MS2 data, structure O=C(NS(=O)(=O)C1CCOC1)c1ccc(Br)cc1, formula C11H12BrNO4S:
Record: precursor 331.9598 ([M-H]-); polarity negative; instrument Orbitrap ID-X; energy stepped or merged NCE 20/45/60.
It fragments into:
41.9981 12 CNO-
78.9183 58 Br-
197.9553 13 C7H5BrNO-
260.9094 2 C7H4BrNO3S-
331.9591 100 C11H11BrNO4S-
